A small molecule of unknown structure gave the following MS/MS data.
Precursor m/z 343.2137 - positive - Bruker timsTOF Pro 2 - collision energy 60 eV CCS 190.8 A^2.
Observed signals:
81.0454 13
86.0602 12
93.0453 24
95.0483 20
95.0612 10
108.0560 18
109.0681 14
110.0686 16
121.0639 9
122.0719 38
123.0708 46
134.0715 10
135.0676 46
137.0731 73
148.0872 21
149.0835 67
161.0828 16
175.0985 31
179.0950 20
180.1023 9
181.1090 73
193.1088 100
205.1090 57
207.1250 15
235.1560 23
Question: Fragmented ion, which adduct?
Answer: [M+H]+
Question: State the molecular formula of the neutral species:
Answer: C19H26N4O2
Question: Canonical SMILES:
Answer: CCC(CNc1cc(N2CCOCC2)ncn1)Oc1cccc(C)c1
